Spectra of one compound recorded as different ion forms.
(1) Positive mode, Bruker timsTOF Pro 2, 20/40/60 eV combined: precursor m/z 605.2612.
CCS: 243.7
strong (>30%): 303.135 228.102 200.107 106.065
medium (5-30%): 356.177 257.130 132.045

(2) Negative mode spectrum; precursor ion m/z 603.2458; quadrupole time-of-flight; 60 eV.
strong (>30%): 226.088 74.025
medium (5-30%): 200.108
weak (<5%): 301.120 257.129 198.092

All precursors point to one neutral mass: 302.1270 from 605.2612 as [2M+H]+, 302.1265 from 603.2458 as [2M-H]-.
formula	C16H18N2O4
fragments	from the [2M-H]- precursor, 301.120 C16H17N2O4-, 226.088 C14H12NO2-, 200.108 C13H14NO-, 198.092 C13H12NO-, 74.025 C2H4NO2-
smiles	N(C(=O)C1CC=CC1)c1ccc(CC(=O)NCC(=O)O)cc1
